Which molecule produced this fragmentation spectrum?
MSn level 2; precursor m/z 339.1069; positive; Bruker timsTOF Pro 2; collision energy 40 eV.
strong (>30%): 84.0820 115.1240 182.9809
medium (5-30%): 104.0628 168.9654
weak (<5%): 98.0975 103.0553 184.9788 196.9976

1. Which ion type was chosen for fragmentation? [M+H]+
2. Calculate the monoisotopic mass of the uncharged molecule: 338.0994
3. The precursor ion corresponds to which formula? C16H24BrN2O+
4. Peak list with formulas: 182.9809 C8H8Br+, 115.1240 C6H15N2+, 84.0820 C5H10N+
5. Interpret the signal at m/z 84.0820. C5H10N+
6. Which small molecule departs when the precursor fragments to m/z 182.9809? C8H16N2O
7. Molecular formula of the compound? C16H23BrN2O
8. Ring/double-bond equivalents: 6
9. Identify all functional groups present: amide, secondary amine, benzene ring, pyrrolidine, aryl bromide
10. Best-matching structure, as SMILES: CNCC1CCN(C(=O)CC(C)c2ccccc2Br)C1
